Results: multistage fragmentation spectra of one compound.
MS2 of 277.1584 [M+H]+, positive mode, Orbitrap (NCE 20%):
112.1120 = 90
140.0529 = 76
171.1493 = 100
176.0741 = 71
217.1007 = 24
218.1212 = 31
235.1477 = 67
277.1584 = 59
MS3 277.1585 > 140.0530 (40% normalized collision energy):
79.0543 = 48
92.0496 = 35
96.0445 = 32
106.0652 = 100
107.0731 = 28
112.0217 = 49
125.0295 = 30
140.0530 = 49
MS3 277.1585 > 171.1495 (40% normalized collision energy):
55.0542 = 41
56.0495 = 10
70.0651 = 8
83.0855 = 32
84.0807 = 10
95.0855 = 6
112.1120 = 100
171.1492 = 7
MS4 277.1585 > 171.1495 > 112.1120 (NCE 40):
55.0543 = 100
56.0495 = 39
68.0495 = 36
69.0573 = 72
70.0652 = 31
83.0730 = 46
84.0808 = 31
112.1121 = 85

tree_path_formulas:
C12H25N2O3S+ -(C5H15NO3)-> C7H10NS+
C12H25N2O3S+ -(C3H6O2S)-> C9H19N2O+ -(C2H5NO)-> C7H14N+
Formula: C12H24N2O3S
Smiles: CCC1CN(S(=O)(=O)C(C)C)CCC1NC(C)=O
